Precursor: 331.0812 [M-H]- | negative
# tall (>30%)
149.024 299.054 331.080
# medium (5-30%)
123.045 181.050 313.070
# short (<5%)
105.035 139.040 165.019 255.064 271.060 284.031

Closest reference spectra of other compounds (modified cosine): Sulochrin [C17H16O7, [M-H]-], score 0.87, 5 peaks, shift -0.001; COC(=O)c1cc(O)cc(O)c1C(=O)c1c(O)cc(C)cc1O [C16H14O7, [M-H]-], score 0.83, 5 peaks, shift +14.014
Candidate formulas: C18H17FO3S (+0.7 ppm), C12H23Cl2FN2OS (-2.2 ppm), C13H18ClFN4OS (+3.3 ppm), C17H16O7 (-3.4 ppm); 44 CHNOPSFCl formulas within 5 ppm
Predicted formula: C17H16O7
Identify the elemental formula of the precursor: C17H15O7-
Fragment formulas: 313.070 C17H13O6-, 299.054 C16H11O6-, 181.050 C9H9O4-, 149.024 C8H5O3-, 123.045 C7H7O2-
Rings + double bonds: 10
Proposed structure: COC(=O)c1cc(OC)cc(O)c1C(=O)c1c(O)cc(C)cc1O
State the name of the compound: Isosulochrin
Most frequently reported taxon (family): Amphisphaeriaceae
Instrument: Orbitrap ID-X
Collision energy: 20% (normalized)
